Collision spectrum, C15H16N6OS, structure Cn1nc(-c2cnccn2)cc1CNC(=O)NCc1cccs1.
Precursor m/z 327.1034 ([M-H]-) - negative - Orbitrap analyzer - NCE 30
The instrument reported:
{82.9954, 0.63} (C4H3S-) / {110.0062, 0.19} (C5H4NS-) / {112.0219, 1.00} (C5H6NS-) / {138.0009, 0.35} (C6H4NOS-) / {159.0666, 0.91} (C8H7N4-) / {167.0275, 0.20} (C7H7N2OS-)
